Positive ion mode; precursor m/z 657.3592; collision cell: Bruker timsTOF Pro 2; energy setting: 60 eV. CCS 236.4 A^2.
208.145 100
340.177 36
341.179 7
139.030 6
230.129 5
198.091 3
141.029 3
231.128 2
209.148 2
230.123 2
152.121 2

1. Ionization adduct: [2M+Na]+
2. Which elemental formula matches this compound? C16H23N5O2
3. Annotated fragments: 208.145 C11H18N3O+
4. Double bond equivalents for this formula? 8
5. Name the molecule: (2S,3S)-1-[(3-cyclopropyl-1,2,4-oxadiazol-5-yl)methyl]-3-(5-ethyl-1,3,4-oxadiazol-2-yl)-2-methylpiperidine
6. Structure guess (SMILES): CCc1nnc(C2CCCN(Cc3nc(C4CC4)no3)C2C)o1
